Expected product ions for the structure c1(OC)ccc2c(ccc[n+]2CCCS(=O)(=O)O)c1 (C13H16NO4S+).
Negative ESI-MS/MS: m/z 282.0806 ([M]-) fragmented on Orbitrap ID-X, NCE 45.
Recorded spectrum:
**Big peaks, > 30 %** 93.9726 144.0451
**Mid-size peaks, 5–30 %** 79.9569 80.9647 122.0039 145.0529 267.0558
